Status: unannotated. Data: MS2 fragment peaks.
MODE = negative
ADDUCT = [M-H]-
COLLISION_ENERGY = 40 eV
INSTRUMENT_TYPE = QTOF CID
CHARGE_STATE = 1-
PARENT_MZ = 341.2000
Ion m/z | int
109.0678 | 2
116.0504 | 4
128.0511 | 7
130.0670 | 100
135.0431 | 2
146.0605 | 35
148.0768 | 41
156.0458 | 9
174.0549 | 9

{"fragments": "148.0768 C9H10NO-; 146.0605 C9H8NO-; 130.0670 C9H8N-", "formula": "C19H26N4O2", "rdbe": "9", "groups": "alcohol, urea, benzene ring, pyrazole", "smiles": "CCc1c(NC(=O)NC2c3ccccc3CC2O)cnn1CC(C)C", "name": "3-[5-ethyl-1-(2-methylpropyl)-1H-pyrazol-4-yl]-1-(2-hydroxy-2,3-dihydro-1H-inden-1-yl)urea"}
